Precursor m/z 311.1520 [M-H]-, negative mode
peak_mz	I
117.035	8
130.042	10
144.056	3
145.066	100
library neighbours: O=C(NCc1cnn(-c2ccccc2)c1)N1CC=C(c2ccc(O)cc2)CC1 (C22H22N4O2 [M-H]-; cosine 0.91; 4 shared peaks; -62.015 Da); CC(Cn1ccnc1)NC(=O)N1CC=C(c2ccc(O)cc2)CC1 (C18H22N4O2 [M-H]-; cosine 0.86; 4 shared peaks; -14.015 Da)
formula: C17H20N4O2
smiles: O=C(NCCn1ccnc1)N1CC=C(c2ccc(O)cc2)CC1
instrument: Bruker timsTOF Pro 2
collision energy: 40 eV
ccs: 189.8
